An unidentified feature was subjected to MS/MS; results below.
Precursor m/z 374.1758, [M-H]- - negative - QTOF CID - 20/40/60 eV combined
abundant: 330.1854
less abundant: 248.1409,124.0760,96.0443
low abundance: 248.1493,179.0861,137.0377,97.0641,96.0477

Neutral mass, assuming [M-H]-: 374.1758 + 1.0073 = 375.1831 Da.
Formula: C16H29N3O5S, +0.8 ppm, RDBE 4 (one of 66 candidates at 10 ppm).
Peak-by-peak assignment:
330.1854 C15H28N3O3S-, loss of carbon dioxide (CO2)
124.0760 C7H10NO-, loss of C9H18N2O4S
96.0443 C5H6NO-, loss of C11H22N2O4S
Suggested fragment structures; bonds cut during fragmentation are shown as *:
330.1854 *C1(C(=O)N2CCN(S(=O)(=O)N(CCC)CCC)CC2)CCC1
Hence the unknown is CCCN(CCC)S(=O)(=O)N1CCN(C(=O)C2(C(=O)O)CCC2)CC1, corresponding to C16H29N3O5S.
